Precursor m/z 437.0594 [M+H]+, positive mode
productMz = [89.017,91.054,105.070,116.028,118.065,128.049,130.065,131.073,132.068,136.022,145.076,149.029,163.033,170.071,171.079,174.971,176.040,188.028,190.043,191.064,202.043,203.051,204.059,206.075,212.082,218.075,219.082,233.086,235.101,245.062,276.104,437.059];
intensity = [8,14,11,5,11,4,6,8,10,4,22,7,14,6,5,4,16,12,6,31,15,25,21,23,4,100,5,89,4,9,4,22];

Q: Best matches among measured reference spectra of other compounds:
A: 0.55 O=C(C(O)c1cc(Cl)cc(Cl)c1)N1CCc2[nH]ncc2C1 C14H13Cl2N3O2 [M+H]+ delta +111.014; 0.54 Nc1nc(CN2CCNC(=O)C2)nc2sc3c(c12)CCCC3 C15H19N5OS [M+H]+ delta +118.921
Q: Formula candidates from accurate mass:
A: C19H18Cl2N4O2S (-1.4 ppm), C10H20Cl2FN8O2PS (-1.7 ppm), C13H12F3N6O6P (+3.0 ppm), C19H14ClF5O4 (+4.7 ppm); 183 CHNOPSFCl formulas within 5 ppm
Q: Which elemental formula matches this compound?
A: C19H18Cl2N4O2S
Q: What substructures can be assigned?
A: amide; thioether; benzene ring; aryl chloride
Q: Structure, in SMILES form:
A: CSc1nnc(CNC(=O)COc2ccc(Cl)cc2Cl)n1-c1cccc(C)c1
Q: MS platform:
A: Orbitrap ID-X, MSn scans merged into one pseudo-MS2
Q: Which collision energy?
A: stepped or merged NCE 20/40/45/60
